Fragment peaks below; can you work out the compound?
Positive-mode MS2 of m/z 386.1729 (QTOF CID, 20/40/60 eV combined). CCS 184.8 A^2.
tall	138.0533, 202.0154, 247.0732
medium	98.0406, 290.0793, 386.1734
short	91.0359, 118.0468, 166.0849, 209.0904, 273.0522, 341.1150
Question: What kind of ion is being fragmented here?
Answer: [M+H]+
Question: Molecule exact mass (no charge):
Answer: 385.1647
Question: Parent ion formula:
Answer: C15H27F3N3O3S+
Question: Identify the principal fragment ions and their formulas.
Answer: 290.0793 C8H15F3N3O3S+, 202.0154 C5H7F3NO2S+, 138.0533 C5H7F3N+
Question: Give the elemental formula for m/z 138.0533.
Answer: C5H7F3N+
Question: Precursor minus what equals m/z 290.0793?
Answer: C7H12
Question: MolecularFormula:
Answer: C15H26F3N3O3S
Question: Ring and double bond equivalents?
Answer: 3
Question: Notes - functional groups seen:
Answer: sulfonamide, urea, pyrrolidine, trifluoromethyl
Question: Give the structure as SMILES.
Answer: CN(C)S(=O)(=O)C1CN(C(=O)NC2CCCCCC2)CC1C(F)(F)F
